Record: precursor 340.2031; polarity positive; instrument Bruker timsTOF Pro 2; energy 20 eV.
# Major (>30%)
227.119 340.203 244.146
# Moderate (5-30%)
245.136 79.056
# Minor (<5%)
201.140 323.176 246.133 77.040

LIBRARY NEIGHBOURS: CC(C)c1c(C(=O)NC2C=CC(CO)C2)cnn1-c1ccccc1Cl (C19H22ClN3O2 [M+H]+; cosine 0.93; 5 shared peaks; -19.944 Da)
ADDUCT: [M+H]+
FORMULA: C20H25N3O2
PRECURSOR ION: C20H26N3O2+
FRAGMENTS: 244.146 C14H18N3O+; 227.119 C14H15N2O+; 79.056 C6H7+
SMILES: CC(C)(C)c1nn(-c2ccccc2)cc1C(=O)NC1C=CC(CO)C1
